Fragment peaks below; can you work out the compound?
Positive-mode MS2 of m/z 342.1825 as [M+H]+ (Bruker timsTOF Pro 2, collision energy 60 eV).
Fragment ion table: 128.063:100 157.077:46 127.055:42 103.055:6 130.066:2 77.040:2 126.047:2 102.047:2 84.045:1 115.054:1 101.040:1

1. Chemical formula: C19H23N3O3
2. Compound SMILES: O=C(O)CC1CN(Cc2cc(-c3ccccc3)n[nH]2)C2(CCC2)CO1
